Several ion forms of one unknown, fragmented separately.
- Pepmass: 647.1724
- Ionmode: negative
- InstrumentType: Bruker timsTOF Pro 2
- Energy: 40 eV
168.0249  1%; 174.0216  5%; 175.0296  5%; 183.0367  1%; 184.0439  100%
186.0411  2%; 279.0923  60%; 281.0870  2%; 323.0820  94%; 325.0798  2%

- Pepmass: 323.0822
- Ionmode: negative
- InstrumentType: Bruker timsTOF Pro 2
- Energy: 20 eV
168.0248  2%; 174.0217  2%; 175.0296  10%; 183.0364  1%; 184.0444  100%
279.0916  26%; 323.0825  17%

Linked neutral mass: 324.0898 from 647.1724 as [2M-H]-; 324.0895 from 323.0822 as [M-H]-
Which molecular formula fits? C13H16N4O4S
Which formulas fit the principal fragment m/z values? from the [2M-H]- precursor, 323.0820 C13H15N4O4S-, 279.0923 C12H15N4O2S-, 184.0439 C8H10NO2S-, 175.0296 C4H7N4O2S-
Compound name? 2,6-dimethyl-3-{[(2-methyl-2H-1,2,3-triazol-4-yl)methyl]sulfamoyl}benzoic acid
2D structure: Cc1ccc(S(=O)(=O)NCc2cnn(C)n2)c(C)c1C(=O)O
